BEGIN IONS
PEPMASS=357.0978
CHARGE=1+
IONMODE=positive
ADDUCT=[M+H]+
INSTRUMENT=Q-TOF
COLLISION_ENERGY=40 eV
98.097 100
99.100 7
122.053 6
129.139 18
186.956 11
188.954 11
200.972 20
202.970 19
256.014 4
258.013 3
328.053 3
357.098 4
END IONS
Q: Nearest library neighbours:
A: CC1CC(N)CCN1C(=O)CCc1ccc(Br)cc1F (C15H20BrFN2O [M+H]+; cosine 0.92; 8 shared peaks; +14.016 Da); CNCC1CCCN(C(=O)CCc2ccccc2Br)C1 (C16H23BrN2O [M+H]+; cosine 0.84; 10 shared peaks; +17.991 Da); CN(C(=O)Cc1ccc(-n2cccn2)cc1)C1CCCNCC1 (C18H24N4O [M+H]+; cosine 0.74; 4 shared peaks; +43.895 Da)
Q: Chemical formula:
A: C16H22BrFN2O
Q: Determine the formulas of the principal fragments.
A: 200.972 C8H7BrF+; 186.956 C7H5BrF+; 129.139 C7H17N2+; 122.053 C8H7F+; 98.097 C6H12N+
Q: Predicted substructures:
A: amide; secondary amine; benzene ring; piperidine; aryl fluoride; aryl bromide
Q: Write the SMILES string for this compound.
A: CNCC1CCCN(C(=O)CCc2ccc(Br)cc2F)C1
